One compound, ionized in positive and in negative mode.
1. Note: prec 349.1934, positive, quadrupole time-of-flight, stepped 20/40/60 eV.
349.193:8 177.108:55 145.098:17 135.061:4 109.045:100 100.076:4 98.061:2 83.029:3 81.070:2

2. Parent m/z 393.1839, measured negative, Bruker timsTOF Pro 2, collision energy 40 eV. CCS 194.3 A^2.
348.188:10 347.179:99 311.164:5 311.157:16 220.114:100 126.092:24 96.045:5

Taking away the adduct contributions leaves 348.1861 from 349.1934 as [M+H]+; 348.1857 from 393.1839 as [M+HCOO]-.
{"formula": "C19H25FN2O3", "fragments": "from the [M+HCOO]- precursor, 347.179 C19H24FN2O3-, 311.157 C19H20FN2O-, 220.114 C13H15FNO-, 126.092 C7H12NO-, 96.045 C5H6NO-", "smiles": "NC(=O)C1(O)CCN(C(=O)C2(c3ccc(F)cc3)CCCCC2)CC1"}
